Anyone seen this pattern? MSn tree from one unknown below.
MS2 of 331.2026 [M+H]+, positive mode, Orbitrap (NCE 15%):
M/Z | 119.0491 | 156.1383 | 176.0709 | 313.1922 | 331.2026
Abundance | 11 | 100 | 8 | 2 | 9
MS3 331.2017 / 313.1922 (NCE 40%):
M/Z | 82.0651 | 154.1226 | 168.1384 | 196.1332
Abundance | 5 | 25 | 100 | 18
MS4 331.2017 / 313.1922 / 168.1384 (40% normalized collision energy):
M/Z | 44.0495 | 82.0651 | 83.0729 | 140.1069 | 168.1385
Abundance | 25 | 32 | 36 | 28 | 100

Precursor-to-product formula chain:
C19H27N2O3+, minus H2O gives C19H25N2O2+, minus C9H7NO gives C10H18NO+
Formula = C19H26N2O3
Smiles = Cc1ccccc1C(=O)NCC(=O)N1CCC(C2CCOCC2)C1
